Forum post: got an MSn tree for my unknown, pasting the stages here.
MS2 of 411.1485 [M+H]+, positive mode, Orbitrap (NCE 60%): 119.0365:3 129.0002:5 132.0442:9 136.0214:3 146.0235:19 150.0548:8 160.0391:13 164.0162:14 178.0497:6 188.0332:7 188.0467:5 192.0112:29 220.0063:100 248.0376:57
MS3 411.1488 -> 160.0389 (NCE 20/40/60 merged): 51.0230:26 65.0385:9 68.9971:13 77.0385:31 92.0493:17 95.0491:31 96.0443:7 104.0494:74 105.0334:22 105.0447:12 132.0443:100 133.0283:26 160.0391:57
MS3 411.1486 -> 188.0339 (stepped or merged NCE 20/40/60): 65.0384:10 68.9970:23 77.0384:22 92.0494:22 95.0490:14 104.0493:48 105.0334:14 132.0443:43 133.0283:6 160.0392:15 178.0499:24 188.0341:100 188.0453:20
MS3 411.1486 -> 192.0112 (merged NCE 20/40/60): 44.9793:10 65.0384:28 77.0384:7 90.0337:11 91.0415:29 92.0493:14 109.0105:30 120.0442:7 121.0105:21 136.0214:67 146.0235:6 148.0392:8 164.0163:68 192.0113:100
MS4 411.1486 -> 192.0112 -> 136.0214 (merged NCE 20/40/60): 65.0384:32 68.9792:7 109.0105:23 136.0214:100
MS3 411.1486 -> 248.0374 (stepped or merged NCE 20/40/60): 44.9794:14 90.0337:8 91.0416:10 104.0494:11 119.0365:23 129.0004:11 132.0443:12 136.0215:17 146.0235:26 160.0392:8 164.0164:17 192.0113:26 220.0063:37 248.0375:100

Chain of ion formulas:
C21H23N4O3S+ -(C12H17N3OS)-> C9H6NO2+
C21H23N4O3S+ -(C11H17N3S)-> C10H6NO3+
C21H23N4O3S+ -(C12H17N3O)-> C9H6NO2S+ -(C2O2)-> C7H6NS+
C21H23N4O3S+ -(C9H13N3)-> C12H10NO3S+
{"formula": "C21H22N4O3S", "name": "N-{3-[4-(PYRIDIN-2-YL)PIPERAZINE-1-CARBONYL]PHENYL}-5,6-DIHYDRO-1,4-OXATHIINE-2-CARBOXAMIDE", "smiles": "C1(C(=O)Nc2cccc(C(=O)N3CCN(c4ccccn4)CC3)c2)=CSCCO1"}
